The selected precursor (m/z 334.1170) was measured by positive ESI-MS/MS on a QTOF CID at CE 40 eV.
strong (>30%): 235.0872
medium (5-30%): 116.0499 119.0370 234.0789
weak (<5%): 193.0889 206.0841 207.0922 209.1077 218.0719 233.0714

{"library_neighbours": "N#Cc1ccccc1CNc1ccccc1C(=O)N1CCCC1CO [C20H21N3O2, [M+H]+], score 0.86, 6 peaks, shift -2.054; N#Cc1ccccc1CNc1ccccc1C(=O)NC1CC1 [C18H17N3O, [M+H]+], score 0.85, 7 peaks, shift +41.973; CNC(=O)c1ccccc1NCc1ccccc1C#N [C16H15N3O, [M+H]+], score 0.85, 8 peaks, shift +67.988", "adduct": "[M+H]+", "formula": "C17H14F3N3O", "precursor_ion": "C17H15F3N3O+", "fragments": "235.0872 C15H11N2O+; 234.0789 C15H10N2O+; 207.0922 C14H11N2+; 119.0370 C7H5NO+; 116.0499 C8H6N+", "smiles": "N#Cc1ccccc1CNc1ccccc1C(=O)NCC(F)(F)F", "name": "2-{[(2-cyanophenyl)methyl]amino}-N-(2,2,2-trifluoroethyl)benzamide"}
